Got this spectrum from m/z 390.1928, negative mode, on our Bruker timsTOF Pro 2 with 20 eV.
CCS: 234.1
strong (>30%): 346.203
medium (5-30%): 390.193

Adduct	[M-H]-
Formula	C22H25N5O2
Fragments	346.203 C21H24N5-
Smiles	CCN1CC(=Cc2cnc(N(C)C)n2C)c2nc3ccccc3c(C(=O)O)c2C1
